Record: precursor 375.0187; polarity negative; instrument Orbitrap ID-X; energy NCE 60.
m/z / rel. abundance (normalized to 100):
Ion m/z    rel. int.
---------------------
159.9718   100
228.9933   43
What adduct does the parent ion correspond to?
[M+Cl]-
Exact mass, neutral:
340.0494
Deduce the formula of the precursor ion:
C14H14Cl3N4O2-
Identify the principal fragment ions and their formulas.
228.9933 C9H7Cl2N2O-
Deduce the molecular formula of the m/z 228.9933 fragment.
C9H7Cl2N2O-
The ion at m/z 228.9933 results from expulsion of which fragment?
C5H7ClN2O
Give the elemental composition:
C14H14Cl2N4O2
Anyone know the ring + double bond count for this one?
9
Substructures:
amide, tertiary amine, benzene ring, aryl chloride
Structure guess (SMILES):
Cc1noc(C2CN(CC(=O)Nc3ccc(Cl)c(Cl)c3)C2)n1
